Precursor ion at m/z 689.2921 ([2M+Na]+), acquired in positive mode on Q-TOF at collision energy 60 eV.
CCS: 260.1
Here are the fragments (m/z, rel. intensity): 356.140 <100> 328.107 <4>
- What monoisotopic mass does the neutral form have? 333.1511
- Formula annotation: C17H23N3O2S
